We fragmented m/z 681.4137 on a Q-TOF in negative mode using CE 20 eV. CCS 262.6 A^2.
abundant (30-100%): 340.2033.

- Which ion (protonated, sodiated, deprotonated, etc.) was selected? [2M-H]-
- Which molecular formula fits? C20H27N3O2
- What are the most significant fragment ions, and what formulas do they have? 340.2033 C20H26N3O2-
